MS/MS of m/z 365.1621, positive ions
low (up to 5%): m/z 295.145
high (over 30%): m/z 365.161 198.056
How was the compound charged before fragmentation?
[M+H]+
Candidate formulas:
C10H21FN10O2S (-1.5 ppm), C20H20N4O3 (+3.5 ppm), C15H20F4N4O2 (+7.1 ppm); 76 CHNOPSFCl formulas within 10 ppm
Proposed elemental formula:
C20H20N4O3
Which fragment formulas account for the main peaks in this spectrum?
295.145 C18H19N2O2+, 198.056 C12H8NO2+
Which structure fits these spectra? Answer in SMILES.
c1cc(Oc2cccnc2)ccc1C(=O)N1CCCCCC1c1ncon1
Instrument:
Bruker timsTOF Pro 2
CE:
20 eV
CCS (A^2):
189.6
